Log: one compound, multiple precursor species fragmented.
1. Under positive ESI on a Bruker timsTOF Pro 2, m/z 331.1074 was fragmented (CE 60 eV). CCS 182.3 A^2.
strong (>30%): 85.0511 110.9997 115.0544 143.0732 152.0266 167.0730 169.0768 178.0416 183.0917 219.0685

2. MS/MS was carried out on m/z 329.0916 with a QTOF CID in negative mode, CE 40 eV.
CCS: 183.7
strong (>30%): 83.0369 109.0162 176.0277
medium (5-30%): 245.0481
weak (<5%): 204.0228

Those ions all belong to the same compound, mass 330.1001 from 331.1074 as [M+H]+, 330.0989 from 329.0916 as [M-H]-.
formula: C15H15ClN6O
fragments: from the [M+H]+ precursor, 219.0685 C12H12ClN2+, 183.0917 C12H11N2+, 169.0768 C11H9N2+, 167.0730 C12H9N+, 110.9997 C6H4Cl+
smiles: Cc1nn(-c2ccc(Cl)cc2)c(C)c1CC(=O)Nc1nnc[nH]1
